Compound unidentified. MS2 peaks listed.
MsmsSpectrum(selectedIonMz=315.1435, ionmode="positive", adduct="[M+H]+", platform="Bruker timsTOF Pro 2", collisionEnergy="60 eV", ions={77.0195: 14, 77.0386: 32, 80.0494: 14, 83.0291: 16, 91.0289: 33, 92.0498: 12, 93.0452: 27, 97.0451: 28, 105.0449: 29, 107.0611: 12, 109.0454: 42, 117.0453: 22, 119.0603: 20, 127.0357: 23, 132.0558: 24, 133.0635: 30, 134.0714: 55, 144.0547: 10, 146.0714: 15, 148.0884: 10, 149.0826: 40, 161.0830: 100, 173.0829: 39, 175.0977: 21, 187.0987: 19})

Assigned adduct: [M+H]+. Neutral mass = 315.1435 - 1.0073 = 314.1362 Da.
Mass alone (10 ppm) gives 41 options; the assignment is C14H17F3N4O, error +2.5 ppm, RDBE 7.
Fragment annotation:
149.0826 C7H9N4+, loss of C7H9F3O
134.0714 C7H8N3+, loss of C7H10F3NO
132.0558 C7H6N3+, loss of C7H12F3NO
109.0454 C4H7F2O+, loss of C10H11FN4
105.0449 C6H5N2+, loss of C8H13F3N2O
Q: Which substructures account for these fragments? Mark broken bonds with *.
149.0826 *N(*)c1nnc(C)c(C)c1C#N
134.0714 *c1nnc(C)c(C)c1C#N
132.0558 *c1nnc(C)c(C)c1C#N
105.0449 *c1nnc(C)c(C)c1*
This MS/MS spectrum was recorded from Cc1nnc(N2CCCC(O)(C(F)(F)F)CC2)c(C#N)c1C, which has the formula C14H17F3N4O.
Note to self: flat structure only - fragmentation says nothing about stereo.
